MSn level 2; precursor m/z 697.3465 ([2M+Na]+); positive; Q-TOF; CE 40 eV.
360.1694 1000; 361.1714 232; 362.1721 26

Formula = C20H23N3O2
Fragments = 360.1694 C20H23N3NaO2+
